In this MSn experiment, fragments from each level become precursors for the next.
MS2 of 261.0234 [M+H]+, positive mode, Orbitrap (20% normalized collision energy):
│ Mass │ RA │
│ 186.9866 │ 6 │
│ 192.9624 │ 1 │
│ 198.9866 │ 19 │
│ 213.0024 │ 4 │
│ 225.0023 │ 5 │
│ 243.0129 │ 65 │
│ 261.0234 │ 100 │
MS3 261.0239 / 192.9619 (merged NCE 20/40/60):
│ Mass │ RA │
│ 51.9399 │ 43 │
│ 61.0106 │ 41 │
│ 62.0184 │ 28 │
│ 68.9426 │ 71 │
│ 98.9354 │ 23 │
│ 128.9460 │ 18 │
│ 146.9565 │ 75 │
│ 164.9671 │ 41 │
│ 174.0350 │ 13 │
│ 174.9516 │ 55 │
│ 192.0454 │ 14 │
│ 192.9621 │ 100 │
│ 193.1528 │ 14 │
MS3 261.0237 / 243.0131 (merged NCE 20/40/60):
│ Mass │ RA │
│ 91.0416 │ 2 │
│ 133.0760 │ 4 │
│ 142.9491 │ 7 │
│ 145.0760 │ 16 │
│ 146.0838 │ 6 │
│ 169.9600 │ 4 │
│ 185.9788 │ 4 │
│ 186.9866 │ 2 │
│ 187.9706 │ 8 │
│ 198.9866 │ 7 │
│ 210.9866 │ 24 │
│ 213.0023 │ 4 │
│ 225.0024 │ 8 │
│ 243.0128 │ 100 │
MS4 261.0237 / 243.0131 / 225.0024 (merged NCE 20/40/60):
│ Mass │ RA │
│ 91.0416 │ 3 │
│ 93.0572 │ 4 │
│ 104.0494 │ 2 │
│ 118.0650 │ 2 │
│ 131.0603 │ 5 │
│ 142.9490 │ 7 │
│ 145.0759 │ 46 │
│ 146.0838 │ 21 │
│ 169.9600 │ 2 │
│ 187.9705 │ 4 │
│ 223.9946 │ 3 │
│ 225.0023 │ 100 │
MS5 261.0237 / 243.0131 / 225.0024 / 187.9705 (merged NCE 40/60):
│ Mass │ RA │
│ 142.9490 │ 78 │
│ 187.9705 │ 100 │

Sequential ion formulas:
C9H14BrN2O2+, minus H2O gives C9H12BrN2O+, minus H2O gives C9H10BrN2+
Formula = C9H13BrN2O2
Smiles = Cc1nc(NC(CO)CO)ccc1Br
